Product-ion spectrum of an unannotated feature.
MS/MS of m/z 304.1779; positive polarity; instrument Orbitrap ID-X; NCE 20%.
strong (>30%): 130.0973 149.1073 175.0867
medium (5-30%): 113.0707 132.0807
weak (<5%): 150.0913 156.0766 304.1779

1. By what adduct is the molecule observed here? [M+H]+
2. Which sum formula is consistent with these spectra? C15H21N5O2
3. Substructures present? urea, pyridine
4. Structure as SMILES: N(C(=O)NCCN1CCNC1=O)C1CCCc2cccnc21
